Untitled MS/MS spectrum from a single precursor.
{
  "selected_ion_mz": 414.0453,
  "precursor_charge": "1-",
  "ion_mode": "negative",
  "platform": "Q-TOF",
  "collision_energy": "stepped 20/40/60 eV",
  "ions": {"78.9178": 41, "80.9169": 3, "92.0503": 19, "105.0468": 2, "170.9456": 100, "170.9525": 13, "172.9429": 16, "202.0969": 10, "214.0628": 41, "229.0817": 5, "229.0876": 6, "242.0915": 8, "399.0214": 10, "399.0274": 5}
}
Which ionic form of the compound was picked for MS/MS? [M-H]-. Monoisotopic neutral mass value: 415.0532. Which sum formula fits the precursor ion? C19H17BrN3O3-. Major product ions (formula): 399.0214 C18H14BrN3O3-; 214.0628 C11H8N3O2-; 202.0969 C11H12N3O-; 170.9456 C6H4BrO-; 78.9178 Br-. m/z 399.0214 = C18H14BrN3O3-. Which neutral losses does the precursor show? CH3 (a methyl radical) to 399.0214. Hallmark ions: 78.9178 = bromide. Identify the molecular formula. C19H18BrN3O3. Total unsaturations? 12. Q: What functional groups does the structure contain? amide; benzene ring; pyrazole; aryl bromide. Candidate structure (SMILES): Cc1c(NC(=O)COc2ccc(Br)cc2)c(=O)n(-c2ccccc2)n1C.
